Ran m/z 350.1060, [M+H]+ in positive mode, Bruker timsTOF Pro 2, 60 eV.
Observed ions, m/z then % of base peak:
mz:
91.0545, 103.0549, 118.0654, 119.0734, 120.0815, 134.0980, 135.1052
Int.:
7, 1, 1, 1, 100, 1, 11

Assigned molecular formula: C17H19NO5S. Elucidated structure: CCc1ccccc1N(C)S(=O)(=O)c1ccc(OCC(=O)O)cc1. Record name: 2-{4-[(2-ethylphenyl)(methyl)sulfamoyl]phenoxy}acetic acid.
